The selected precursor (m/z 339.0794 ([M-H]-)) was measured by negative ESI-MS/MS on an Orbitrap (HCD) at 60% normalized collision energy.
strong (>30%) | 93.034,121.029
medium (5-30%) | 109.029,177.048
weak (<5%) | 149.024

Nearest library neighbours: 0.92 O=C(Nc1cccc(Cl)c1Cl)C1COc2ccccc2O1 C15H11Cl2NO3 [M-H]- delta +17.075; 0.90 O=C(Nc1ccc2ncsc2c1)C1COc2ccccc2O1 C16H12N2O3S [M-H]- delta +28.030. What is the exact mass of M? 340.0882. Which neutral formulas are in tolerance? C20H17ClO3 (+0.2 ppm), C11H19ClFN4O3P (-0.2 ppm), C7H16ClF3N6O4 (-2.0 ppm), C8H20ClF2N4O4P (-3.5 ppm), C18H16N2O3S (-4.4 ppm); 47 CHNOPSFCl formulas within 5 ppm. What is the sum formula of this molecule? C18H16N2O3S. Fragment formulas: 177.048 C9H9N2S-, 149.024 C8H5O3-, 121.029 C7H5O2-, 109.029 C6H5O2-, 93.034 C6H5O-. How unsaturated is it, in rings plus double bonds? 12. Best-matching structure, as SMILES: n1c(NC(=O)C2COc3ccccc3O2)sc2cccc(CC)c12.
